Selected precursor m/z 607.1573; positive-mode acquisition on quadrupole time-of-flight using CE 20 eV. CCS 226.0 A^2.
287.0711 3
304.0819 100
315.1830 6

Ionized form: [2M+H]+. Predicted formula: C15H13NO6. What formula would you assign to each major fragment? 304.0819 C15H14NO6+.
